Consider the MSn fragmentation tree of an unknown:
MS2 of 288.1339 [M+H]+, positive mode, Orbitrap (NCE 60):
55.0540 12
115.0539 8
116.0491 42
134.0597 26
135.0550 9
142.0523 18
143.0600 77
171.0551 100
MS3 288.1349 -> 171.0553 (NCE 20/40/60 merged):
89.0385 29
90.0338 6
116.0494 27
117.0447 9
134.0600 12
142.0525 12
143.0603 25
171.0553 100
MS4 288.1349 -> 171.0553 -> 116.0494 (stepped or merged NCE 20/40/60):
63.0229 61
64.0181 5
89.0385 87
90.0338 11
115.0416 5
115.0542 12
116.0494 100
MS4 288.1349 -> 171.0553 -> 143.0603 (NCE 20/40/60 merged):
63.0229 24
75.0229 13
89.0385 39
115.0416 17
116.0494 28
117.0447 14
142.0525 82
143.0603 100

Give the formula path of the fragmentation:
C15H18N3O3+ -(C5H11NO2)-> C10H7N2O+ -(C2HNO)-> C8H6N+
C15H18N3O3+ -(C5H11NO2)-> C10H7N2O+ -(CO)-> C9H7N2+
Question: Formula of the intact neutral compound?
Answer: C15H17N3O3
Question: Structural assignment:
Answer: CC(NC(=O)c1ccc(-n2cccn2)cc1)C(C)C(=O)O
Question: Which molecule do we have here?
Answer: 2-methyl-3-{[4-(1H-pyrazol-1-yl)phenyl]formamido}butanoic acid
